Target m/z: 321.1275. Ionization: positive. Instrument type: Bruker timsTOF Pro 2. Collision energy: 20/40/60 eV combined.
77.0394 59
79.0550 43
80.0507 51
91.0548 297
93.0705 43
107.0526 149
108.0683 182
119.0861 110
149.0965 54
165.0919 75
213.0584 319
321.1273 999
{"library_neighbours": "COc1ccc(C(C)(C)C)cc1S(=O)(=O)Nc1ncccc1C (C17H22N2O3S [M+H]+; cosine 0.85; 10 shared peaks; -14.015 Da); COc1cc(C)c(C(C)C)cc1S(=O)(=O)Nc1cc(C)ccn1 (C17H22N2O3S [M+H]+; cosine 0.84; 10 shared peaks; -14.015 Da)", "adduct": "[M+H]+", "neutral_mass": "320.1195", "formula": "C16H20N2O3S", "precursor_ion": "C16H21N2O3S+", "diagnostic_ions": "91.0548 = benzyl/tropylium, 77.0394 = phenyl", "smiles": "COc1ccc(C(C)C)cc1S(=O)(=O)Nc1ncccc1C"}
